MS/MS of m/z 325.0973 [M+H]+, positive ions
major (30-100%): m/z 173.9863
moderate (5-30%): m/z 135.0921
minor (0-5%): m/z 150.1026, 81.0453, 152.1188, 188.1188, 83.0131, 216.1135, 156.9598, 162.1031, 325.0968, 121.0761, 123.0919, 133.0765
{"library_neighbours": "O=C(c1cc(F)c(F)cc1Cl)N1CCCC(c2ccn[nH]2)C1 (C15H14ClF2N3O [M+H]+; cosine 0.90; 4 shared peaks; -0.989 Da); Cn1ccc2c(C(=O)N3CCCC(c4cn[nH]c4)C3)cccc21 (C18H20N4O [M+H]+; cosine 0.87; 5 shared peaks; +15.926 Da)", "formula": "C13H16N4O4S", "precursor_ion": "C13H17N4O4S+", "fragments": "188.1188 C11H14N3+, 173.9863 C5H4NO4S+, 152.1188 C8H14N3+, 150.1026 C8H12N3+, 135.0921 C8H11N2+, 81.0453 C4H5N2+", "smiles": "C1(c2ccn[nH]2)CCCN(C(=O)c2coc(S(N)(=O)=O)c2)C1", "instrument": "Bruker timsTOF Pro 2", "collision_energy": "40 eV", "ccs": "178.2"}
